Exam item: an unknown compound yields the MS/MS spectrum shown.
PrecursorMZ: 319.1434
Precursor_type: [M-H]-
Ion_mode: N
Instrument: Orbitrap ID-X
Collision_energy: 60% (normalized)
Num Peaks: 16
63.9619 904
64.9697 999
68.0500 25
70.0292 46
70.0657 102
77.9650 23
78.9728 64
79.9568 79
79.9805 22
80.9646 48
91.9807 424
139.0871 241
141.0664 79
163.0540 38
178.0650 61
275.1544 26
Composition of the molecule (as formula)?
C12H24N4O4S
Molecular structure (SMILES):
CC(C(=O)O)N1CCN(S(=O)(=O)N2CCN(C)CC2)CC1
